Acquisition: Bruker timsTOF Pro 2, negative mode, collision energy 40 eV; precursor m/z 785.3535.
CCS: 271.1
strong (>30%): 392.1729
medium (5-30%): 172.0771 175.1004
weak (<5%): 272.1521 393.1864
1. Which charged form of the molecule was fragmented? [2M-H]-
2. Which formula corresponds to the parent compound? C21H23N5O3
3. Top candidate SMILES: CC(C)c1nnc2ccc(NC(=O)C3CCCN3C(=O)c3ccccc3O)cn12
